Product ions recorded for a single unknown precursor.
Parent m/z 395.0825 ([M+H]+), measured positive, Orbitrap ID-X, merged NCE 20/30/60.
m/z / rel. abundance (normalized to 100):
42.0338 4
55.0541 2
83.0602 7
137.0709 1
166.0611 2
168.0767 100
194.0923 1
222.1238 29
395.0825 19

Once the [M+H]+ adduct is accounted for, M = 395.0825 - 1.0073 = 394.0752 Da.
The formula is C15H19BrN6O2 (-0.2 ppm, RDBE 9).
Fragments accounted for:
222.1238 C11H16N3O2+, loss of C4H4BrN3
168.0767 C7H10N3O2+, loss of C8H10BrN3
83.0602 C4H7N2+, loss of C11H13BrN4O2
42.0338 C2H4N+, loss of C13H16BrN5O2
Likely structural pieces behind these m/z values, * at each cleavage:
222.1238 *C1CCN(c2cn(C)c(=O)n(C)c2=O)CC1
Here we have 5-{4-[(5-bromopyrimidin-2-yl)amino]piperidin-1-yl}-1,3-dimethyl-1,2,3,4-tetrahydropyrimidine-2,4-dione, C15H19BrN6O2, whose SMILES is Cn1cc(N2CCC(Nc3ncc(Br)cn3)CC2)c(=O)n(C)c1=O.
